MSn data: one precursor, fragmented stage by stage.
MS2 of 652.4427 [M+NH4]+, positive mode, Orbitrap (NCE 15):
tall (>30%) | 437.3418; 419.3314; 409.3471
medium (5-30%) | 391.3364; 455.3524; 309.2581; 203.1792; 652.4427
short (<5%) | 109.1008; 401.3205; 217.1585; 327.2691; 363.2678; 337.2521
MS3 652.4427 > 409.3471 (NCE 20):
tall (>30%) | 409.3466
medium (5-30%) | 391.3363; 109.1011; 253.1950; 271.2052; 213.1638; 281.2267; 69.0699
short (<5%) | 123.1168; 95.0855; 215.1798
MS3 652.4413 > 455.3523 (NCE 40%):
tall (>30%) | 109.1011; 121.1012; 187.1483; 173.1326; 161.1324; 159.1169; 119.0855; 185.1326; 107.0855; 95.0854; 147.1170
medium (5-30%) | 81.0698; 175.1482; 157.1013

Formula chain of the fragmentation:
C36H62NO9+ -(C7H17NO8)-> C29H45O+
C36H62NO9+ -(C6H15NO6)-> C30H47O3+
Question: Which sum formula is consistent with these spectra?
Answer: C36H58O9
Question: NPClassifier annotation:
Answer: Terpenoids > Triterpenoids
Question: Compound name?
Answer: Momordicoside L
Question: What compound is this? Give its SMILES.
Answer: CC(CC=CC(C)(C)O)C1CCC2(C)C3C(OC4OC(CO)C(O)C(O)C4O)C=C4C(CCC(O)C4(C)C)C3(C=O)CCC12C
Question: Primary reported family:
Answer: Cucurbitaceae
